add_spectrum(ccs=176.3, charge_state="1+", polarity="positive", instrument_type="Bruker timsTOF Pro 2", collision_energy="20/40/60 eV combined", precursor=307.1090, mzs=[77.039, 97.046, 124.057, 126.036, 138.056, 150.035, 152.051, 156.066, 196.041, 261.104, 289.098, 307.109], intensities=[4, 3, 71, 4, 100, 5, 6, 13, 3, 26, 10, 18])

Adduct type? [M+H]+
Computed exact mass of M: 306.1016
Precursor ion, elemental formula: C15H16FN2O4+
Formula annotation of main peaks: 289.098 C15H14FN2O3+; 261.104 C14H14FN2O2+; 196.041 C9H7FNO3+; 152.051 C8H7FNO+; 150.035 C8H5FNO+; 124.057 C7H7FN+; 97.046 C6H6F+; 77.039 C6H5+
Looking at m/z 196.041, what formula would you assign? C9H7FNO3+
Characteristic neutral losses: H2O (water) to 289.098; CH2O2 (formic acid (or H2O + CO)) to 261.104
Do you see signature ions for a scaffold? 77.039 = phenyl
MolecularFormula: C15H15FN2O4
Count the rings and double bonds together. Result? 9
Annotated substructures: carboxylic acid; amide; benzene ring; aryl fluoride
Proposed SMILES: CC(C)c1cc(C(=O)Nc2ccc(CC(=O)O)c(F)c2)no1
